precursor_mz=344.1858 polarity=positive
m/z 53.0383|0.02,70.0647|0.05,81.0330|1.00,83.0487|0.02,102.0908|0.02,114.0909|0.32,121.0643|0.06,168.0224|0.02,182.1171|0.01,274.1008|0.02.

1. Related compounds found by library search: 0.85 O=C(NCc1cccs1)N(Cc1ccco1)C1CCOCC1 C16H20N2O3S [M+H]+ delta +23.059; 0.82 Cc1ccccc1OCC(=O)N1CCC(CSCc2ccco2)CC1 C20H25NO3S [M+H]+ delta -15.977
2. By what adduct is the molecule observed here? [M+H]+
3. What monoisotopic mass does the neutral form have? 343.1784
4. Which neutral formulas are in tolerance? C20H25NO4 (+0.5 ppm), C13H31ClN3O3P (-1.8 ppm), C17H26FNO5 (-2.8 ppm), C15H26ClN5O2 (+3.0 ppm); 19 CHNOPSFCl formulas within 5 ppm
5. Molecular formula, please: C20H25NO4
6. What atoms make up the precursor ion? C20H26NO4+
7. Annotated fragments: 121.0643 C8H9O+; 114.0909 C6H12NO+; 81.0330 C5H5O+; 70.0647 C4H8N+
8. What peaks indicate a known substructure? 121.0643 = methoxybenzyl
9. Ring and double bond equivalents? 9
10. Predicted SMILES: COc1ccc(CCC(=O)N(Cc2ccco2)C2CCOCC2)cc1
11. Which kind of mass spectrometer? Orbitrap ID-X
12. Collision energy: NCE 30
